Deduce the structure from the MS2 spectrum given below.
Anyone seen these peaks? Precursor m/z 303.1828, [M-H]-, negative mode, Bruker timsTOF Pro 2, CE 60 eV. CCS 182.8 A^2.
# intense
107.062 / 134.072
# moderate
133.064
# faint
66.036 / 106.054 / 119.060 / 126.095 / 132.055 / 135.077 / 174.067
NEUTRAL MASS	304.1899
PRECURSOR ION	C16H23N4O2-
FRAGMENTS	134.072 C7H8N3-, 107.062 C6H7N2-, 106.054 C6H6N2-
FORMULA	C16H24N4O2
RDBE	7
GROUPS	urea; morpholine; pyrimidine
NAME	N-(2-cyclopropylpyrimidin-5-yl)-2,2,6,6-tetramethylmorpholine-4-carboxamide
SMILES	CC1(C)CN(C(=O)Nc2cnc(C3CC3)nc2)CC(C)(C)O1
